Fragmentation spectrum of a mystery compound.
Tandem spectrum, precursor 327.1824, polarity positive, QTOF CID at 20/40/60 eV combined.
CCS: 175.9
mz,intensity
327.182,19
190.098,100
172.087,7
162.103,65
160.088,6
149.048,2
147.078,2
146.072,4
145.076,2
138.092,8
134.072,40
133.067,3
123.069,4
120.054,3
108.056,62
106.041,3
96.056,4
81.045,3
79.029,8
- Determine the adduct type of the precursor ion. [M+H]+
- Which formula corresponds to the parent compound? C18H22N4O2
- Which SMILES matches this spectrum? COc1ccccc1N(C)C(=O)C1CCN(c2ncccn2)CC1
